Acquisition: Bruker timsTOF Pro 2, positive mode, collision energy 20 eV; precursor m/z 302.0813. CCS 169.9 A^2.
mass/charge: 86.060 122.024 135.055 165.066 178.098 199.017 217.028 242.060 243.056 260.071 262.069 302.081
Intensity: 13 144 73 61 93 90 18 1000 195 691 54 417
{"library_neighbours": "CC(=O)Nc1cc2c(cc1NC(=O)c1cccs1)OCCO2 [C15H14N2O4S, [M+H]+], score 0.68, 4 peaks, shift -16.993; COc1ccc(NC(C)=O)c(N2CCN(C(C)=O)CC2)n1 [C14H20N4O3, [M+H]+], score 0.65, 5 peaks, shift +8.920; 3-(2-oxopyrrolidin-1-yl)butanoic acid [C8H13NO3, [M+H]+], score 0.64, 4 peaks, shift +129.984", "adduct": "[M+H]+", "formula": "C11H15N3O5S", "precursor_ion": "C11H16N3O5S+", "smiles": "CNS(=O)(=O)c1ccc(C(=O)NCCOC(C)=O)cn1"}
